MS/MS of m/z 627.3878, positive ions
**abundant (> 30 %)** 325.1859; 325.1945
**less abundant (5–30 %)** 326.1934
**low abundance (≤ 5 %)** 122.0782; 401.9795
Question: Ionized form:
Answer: [2M+Na]+
Question: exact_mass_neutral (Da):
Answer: 302.1994
Question: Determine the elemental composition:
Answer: C18H26N2O2
Question: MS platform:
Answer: Bruker timsTOF Pro 2
Question: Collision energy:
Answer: 20/40/60 eV combined
Question: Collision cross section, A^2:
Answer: 274.6
